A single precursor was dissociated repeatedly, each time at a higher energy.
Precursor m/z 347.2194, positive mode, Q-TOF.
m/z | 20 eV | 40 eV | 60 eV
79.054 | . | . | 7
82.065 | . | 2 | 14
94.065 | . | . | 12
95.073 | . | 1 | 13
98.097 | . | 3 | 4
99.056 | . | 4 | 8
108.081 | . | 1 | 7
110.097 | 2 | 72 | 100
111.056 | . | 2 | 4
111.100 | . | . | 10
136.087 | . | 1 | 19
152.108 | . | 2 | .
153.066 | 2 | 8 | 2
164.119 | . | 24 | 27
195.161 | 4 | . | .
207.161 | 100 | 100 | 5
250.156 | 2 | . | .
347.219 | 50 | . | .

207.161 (C11H19N4+) rules the low-energy spectrum, and 110.097 (C7H12N+) rules the high-energy one.
1. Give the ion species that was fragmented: [M+H]+
2. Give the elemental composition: C17H26N6O2
3. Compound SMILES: Cc1nc(C)n(CC2CCCN(CCC(=O)Nc3cc(C)on3)C2)n1
